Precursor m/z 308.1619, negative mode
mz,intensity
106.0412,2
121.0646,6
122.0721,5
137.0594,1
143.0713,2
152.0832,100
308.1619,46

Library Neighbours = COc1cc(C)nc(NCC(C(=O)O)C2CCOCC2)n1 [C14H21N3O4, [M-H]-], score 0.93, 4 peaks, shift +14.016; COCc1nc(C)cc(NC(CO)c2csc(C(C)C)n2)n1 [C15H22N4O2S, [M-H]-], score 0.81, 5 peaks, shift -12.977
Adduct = [M-H]-
Formula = C15H23N3O4
Fragments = 152.0832 C7H10N3O-; 122.0721 C6H8N3-; 121.0646 C8H9O-
Smiles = COCc1nc(C)cc(NCC(C(=O)O)C2CCOCC2)n1
Name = 3-{[2-(methoxymethyl)-6-methylpyrimidin-4-yl]amino}-2-(oxan-4-yl)propanoic acid
Instrument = Bruker timsTOF Pro 2
Collision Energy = stepped 20/40/60 eV
Ccs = 181.5
